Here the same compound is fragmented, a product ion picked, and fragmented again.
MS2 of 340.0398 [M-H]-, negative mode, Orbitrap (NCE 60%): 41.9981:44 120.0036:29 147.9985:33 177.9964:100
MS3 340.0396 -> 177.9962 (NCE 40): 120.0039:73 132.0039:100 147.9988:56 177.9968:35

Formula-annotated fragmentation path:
C16H10N3O4S- -(C8H6N2O2)-> C8H4NO2S-
FORMULA: C16H11N3O4S
SMILES: c1([N+](=O)[O-])ccc2sc(C(=O)Nc3ccc(C(N)=O)cc3)cc2c1
